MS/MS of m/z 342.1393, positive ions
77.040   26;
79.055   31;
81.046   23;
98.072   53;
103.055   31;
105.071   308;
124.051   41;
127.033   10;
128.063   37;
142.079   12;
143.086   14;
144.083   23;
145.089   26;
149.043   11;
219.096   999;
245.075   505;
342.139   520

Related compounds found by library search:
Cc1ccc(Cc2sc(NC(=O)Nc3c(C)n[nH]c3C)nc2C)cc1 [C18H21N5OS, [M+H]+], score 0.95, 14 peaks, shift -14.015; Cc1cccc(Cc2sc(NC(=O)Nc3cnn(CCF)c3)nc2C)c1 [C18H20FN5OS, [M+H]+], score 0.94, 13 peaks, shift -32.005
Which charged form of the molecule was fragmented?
[M+H]+
Formulas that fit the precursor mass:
C17H19N5OS (+2.9 ppm), C13H24FNO6S (+3.5 ppm), C16H23NO5S (+6.8 ppm); 56 CHNOPSFCl formulas within 10 ppm
So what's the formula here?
C17H19N5OS
Interpreted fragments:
245.075 C13H13N2OS+, 219.096 C12H15N2S+, 124.051 C5H6N3O+, 105.071 C8H9+, 103.055 C8H7+, 98.072 C4H8N3+, 79.055 C6H7+
Which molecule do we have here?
3-(3-methyl-1H-pyrazol-4-yl)-1-{4-methyl-5-[(4-methylphenyl)methyl]-1,3-thiazol-2-yl}urea
Propose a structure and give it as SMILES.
Cc1ccc(Cc2sc(NC(=O)Nc3c[nH]nc3C)nc2C)cc1
MS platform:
Bruker timsTOF Pro 2
Collision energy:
stepped 20/40/60 eV
CCS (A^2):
188.1
